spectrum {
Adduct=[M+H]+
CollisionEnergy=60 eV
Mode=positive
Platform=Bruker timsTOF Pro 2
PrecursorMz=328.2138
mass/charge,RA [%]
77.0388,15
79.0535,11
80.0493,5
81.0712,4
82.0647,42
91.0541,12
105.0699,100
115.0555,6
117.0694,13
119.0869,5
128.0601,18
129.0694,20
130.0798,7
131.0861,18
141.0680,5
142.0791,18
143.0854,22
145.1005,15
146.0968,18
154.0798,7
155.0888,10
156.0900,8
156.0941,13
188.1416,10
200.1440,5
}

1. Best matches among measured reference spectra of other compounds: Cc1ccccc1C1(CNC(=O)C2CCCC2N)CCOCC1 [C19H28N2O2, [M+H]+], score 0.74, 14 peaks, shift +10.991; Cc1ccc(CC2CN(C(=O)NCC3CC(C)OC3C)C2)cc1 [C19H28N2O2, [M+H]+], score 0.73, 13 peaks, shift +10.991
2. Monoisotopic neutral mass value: 327.2059
3. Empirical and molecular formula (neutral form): C18H25N5O
4. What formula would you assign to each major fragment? 143.0854 C11H11+, 131.0861 C10H11+, 129.0694 C10H9+, 105.0699 C8H9+, 82.0647 C5H8N+
5. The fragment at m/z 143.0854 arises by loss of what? C7H15N5O
6. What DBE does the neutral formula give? 9
7. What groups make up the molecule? alcohol, tertiary amine, benzene ring, piperidine
8. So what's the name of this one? 1-[(1-cyclopropyl-1H-1,2,3,4-tetrazol-5-yl)methyl]-4-[(3-methylphenyl)methyl]piperidin-4-ol
9. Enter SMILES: C(c1nnnn1C1CC1)N1CCC(O)(Cc2cccc(C)c2)CC1
